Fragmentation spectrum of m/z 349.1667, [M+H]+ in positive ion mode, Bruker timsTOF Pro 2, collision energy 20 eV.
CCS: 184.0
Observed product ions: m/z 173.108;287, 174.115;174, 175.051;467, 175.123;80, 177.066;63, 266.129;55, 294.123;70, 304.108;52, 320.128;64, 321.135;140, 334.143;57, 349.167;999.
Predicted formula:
C20H20N4O2
Any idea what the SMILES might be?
C1CN(C(=O)c2cnc3onc(CC)c3c2)c2ccccc2N1C1CC1
